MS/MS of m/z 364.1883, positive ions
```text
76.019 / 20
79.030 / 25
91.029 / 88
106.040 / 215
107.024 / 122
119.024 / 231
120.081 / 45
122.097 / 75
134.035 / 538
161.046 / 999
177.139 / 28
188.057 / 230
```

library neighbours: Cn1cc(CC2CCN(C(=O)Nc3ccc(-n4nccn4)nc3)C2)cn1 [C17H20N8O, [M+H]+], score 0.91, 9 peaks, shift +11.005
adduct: [M+H]+
neutral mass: 363.1808
candidate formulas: C19H21N7O (+0.7 ppm), C12H27F2N3O7 (-1.9 ppm), C15H26F5NO3 (-6.2 ppm), C19H26FN3OS (+8.2 ppm); 52 CHNOPSFCl formulas within 10 ppm
formula: C19H21N7O
precursor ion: C19H22N7O+
fragments: 188.057 C8H6N5O+, 134.035 C6H4N3O+, 119.024 C6H3N2O+
smiles: Cc1ccc(C2CCN(C(=O)Nc3ccc(-n4nccn4)nc3)CC2)cn1
instrument: Bruker timsTOF Pro 2
collision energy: 60 eV
ccs: 179.6
